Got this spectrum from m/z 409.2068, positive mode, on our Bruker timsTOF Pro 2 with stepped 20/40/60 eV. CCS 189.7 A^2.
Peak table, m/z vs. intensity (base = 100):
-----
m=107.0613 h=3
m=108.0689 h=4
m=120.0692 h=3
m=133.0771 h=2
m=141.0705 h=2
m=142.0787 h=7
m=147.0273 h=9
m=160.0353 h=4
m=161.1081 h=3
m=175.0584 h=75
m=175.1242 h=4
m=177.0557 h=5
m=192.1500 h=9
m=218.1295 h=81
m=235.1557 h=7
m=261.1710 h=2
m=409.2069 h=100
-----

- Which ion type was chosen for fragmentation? [M+H]+
- Monoisotopic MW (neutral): 408.1984
- State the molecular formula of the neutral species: C23H28N4OS
- Write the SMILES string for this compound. Cc1c(C(C)NC(=O)NCC2CCN(c3ccncc3)CC2)sc2ccccc12
- Compound: 3-[(1R)-1-(3-methyl-1-benzothiophen-2-yl)ethyl]-1-{[1-(pyridin-4-yl)piperidin-4-yl]methyl}urea
